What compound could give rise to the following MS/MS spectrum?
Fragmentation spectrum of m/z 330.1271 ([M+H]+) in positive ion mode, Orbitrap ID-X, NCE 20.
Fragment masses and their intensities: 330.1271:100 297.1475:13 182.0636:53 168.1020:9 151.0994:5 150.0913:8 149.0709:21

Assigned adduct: [M+H]+. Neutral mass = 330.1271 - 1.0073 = 329.1198 Da.
27 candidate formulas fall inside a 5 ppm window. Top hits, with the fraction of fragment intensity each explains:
C17H19N3O2S +0.1 ppm, 100%
C8H21FN7O2PS -0.3 ppm, 81%
C14H20FN3O3S -3.4 ppm, 88%
Result: C17H19N3O2S explains the most MS/MS signal at +0.1 ppm, RDBE 10.
Breaking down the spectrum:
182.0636 C9H12NOS+, loss of C8H8N2O
151.0994 C9H13NO+, loss of C8H7N2OS
150.0913 C9H12NO+, loss of C8H8N2OS
149.0709 C8H9N2O+, loss of C9H11NOS
Each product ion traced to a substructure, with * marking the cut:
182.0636 *SCc1ncc(C)c(OC)c1C
151.0994 *Cc1ncc(C)c(OC)c1C
150.0913 *Cc1ncc(C)c(OC)c1C
149.0709 *c1nc2ccc(OC)cc2[nH]1
The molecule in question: Ufiprazole (C17H19N3O2S), SMILES n1cc(C)c(OC)c(C)c1CSc1nc2ccc(OC)cc2[nH]1.
